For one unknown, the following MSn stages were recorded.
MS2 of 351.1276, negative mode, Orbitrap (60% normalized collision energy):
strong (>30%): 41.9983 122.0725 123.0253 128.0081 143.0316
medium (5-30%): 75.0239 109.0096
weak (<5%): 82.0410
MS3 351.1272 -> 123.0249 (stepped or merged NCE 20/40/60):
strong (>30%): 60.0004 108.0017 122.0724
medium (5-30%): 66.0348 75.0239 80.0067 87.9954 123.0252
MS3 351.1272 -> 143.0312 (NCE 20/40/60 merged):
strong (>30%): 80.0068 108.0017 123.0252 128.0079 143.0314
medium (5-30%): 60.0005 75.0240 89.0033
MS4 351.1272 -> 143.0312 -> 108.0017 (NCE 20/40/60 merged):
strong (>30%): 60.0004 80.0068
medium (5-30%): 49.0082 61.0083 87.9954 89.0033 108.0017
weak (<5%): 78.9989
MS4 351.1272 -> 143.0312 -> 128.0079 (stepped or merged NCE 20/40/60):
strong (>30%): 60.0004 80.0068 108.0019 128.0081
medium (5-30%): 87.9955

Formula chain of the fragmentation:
C16H17F2N4O3- -(C9H13FN4O2)-> C7H4FO-
C16H17F2N4O3- -(C9H12N4O2)-> C7H5F2O- -(CH4F)-> C6HFO-
C16H17F2N4O3- -(C9H12N4O2)-> C7H5F2O- -(CH3)-> C6H2F2O-
Adduct	[M-H]-
Formula	C16H18F2N4O3
Smiles	COc1ccc(F)c(C(=O)NCC2CCC(c3n[nH]c(C)n3)O2)c1F
Name	2,6-difluoro-3-methoxy-N-{[(2R,5S)-5-(3-methyl-1H-1,2,4-triazol-5-yl)oxolan-2-yl]methyl}benzamide
